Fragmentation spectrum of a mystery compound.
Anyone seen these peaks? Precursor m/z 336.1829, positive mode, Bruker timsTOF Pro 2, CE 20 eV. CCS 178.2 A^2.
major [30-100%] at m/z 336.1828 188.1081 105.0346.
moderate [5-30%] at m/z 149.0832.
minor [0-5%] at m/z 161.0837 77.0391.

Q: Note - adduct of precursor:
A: [M+H]+
Q: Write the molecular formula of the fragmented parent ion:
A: C19H22N5O+
Q: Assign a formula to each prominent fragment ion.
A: 188.1081 C12H14NO+, 149.0832 C7H9N4+, 105.0346 C7H5O+
Q: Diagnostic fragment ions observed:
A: 105.0346 = benzoyl
Q: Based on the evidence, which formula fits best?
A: C19H21N5O
Q: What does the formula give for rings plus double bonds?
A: 12
Q: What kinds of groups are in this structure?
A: amide, aniline nitrogen, benzene ring, piperidine
Q: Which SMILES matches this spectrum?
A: CN(c1ncnn2cccc12)C1CCN(C(=O)c2ccccc2)CC1
